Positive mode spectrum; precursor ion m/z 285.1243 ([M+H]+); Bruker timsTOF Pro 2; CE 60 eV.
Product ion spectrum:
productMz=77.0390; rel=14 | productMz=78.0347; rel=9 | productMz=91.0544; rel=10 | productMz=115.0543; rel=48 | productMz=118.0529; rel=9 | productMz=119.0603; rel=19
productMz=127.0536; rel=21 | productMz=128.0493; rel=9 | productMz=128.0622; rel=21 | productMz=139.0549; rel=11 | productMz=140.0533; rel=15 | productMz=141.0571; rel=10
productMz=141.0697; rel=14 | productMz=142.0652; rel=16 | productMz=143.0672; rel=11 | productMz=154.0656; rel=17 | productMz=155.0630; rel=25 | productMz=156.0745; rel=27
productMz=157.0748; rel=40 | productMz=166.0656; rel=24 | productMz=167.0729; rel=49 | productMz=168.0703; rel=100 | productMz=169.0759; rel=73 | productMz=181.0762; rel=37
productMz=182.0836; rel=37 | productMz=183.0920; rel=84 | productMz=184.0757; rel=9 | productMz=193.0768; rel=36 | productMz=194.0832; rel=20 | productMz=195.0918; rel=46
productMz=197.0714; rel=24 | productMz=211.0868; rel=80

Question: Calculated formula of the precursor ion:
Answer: C16H17N2O3+
Question: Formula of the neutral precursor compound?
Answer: C16H16N2O3
Question: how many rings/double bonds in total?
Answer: 10
Question: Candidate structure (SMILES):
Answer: CC(=Cc1ccc(OCCC(=O)O)cc1)c1cnccn1
